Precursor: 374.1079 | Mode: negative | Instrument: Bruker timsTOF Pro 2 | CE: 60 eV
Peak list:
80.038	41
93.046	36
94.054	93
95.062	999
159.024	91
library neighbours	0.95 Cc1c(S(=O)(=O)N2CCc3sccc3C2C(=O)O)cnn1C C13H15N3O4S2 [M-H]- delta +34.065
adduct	[M-H]-
candidate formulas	C10H20F6N3O3P (+1.4 ppm), C17H18FN5O2S (-3.6 ppm), C9H20ClF2N9OS (-4.4 ppm), C9H23Cl2N9OS (+7.6 ppm); 106 CHNOPSFCl formulas within 10 ppm
formula	C17H18FN5O2S
rdbe	11
smiles	Cc1c(S(=O)(=O)Nc2c(-c3cccc(F)c3)n[nH]c2C2CC2)cnn1C
name	N-[5-cyclopropyl-3-(3-fluorophenyl)-1H-pyrazol-4-yl]-1,5-dimethyl-1H-pyrazole-4-sulfonamide
